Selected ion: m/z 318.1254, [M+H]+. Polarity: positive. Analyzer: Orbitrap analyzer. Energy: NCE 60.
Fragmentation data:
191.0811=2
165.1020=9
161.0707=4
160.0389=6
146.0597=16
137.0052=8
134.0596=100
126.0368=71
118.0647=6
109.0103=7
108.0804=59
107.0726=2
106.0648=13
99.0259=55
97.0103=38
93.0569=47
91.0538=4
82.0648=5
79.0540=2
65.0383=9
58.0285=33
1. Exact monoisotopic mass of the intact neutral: 317.1198
2. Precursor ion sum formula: C16H20N3O2S+
3. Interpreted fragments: 134.0596 C8H8NO+, 126.0368 C6H8NS+, 108.0804 C7H10N+
4. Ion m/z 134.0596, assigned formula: C8H8NO+
5. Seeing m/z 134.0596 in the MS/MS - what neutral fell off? C8H12N2OS
6. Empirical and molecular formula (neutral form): C16H19N3O2S
7. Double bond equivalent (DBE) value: 9
8. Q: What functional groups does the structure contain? amide, primary amine, benzene ring, thiophene
9. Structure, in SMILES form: CNC(=O)c1ccc(NC(=O)C(N)Cc2cccs2)c(C)c1
